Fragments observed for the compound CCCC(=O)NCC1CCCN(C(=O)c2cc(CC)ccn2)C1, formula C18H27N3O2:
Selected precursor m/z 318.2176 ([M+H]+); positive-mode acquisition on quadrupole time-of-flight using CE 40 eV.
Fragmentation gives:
strong (>30%): 106.066 134.061 231.150 248.177
medium (5-30%): 79.055 96.081 98.097 124.076 136.076 151.088 163.087 219.151 230.166
weak (<5%): 77.040 81.071 147.093
